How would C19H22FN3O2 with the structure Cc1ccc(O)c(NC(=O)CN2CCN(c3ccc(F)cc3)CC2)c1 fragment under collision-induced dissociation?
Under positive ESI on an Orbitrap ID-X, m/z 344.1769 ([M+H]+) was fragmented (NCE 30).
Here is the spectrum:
344.1766 [60] 193.1134 [999] 150.0712 [67] 70.0649 [109]
